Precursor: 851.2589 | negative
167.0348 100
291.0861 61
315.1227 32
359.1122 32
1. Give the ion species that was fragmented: [M-H]-
2. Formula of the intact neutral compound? C39H48O21
3. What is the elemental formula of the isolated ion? C39H47O21-
4. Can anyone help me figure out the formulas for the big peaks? 359.1122 C19H19O7-, 291.0861 C15H15O6-, 167.0348 C8H7O4-
5. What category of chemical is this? Tannins / Hydrolyzable tannins
6. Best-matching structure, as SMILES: OCC1OC(Oc2ccc(C(=O)OCC=C3C(OC4OC(CO)C(O)C(O)C4O)OC=C(C(=O)OC)C3CC(=O)OCCc3ccc(O)cc3)cc2OC)C(O)C(O)C1O
7. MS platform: Orbitrap ID-X
8. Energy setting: NCE 20%
